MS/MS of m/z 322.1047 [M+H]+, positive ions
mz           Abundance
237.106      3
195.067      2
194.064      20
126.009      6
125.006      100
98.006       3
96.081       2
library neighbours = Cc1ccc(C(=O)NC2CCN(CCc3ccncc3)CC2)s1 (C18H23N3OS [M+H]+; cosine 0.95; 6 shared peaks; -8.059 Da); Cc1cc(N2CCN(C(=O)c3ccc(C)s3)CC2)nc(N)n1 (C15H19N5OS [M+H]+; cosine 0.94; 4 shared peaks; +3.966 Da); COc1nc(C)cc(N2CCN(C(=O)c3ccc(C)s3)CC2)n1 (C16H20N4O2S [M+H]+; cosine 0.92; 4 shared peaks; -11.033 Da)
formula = C15H19N3OS2
fragments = 237.106 C12H17N2OS+; 194.064 C10H12NOS+; 125.006 C6H5OS+
smiles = Cc1ccc(C(=O)NC2CCN(Cc3nccs3)CC2)s1
instrument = Bruker timsTOF Pro 2
collision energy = 40 eV
ccs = 176.1
